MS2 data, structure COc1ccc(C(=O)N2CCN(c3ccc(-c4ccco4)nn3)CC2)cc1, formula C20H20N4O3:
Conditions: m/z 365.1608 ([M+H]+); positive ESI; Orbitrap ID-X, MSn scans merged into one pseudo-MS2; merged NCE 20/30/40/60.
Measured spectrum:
- Big peaks (> 30 %): 92.0256 [C6H4O+], 95.0490 [C6H7O+], 135.0438 [C8H7O2+]
- Mid-size peaks (5–30 %): 51.0229 [C4H3+], 53.0385 [C4H5+], 63.0229 [C5H3+], 64.0307 [C5H4+], 77.0385 [C6H5+], 105.0446 [C6H5N2+], 125.0595, 365.1604 [C20H21N4O3+]
- Small peaks (≤ 5 %): 54.0464 [C4H6+], 79.0541 [C6H7+], 107.0490 [C7H7O+]
